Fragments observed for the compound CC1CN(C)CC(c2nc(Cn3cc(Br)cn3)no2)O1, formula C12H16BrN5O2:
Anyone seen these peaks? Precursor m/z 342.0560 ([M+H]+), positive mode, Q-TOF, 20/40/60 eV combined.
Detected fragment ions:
m/e,Height %,assignment
72.082,7,C4H10N+
80.038,7,C4H4N2+
86.098,16,C5H12N+
100.076,16,C5H10NO+
114.092,46,C6H12NO+
142.087,19,
146.956,11,C3H4BrN2+
158.956,52,C4H4BrN2+
169.098,7,C8H13N2O2+
200.978,47,C5H6BrN4+
228.973,6,C6H6BrN4O+
342.057,100,C12H17BrN5O2+
CCS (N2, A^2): 179.3
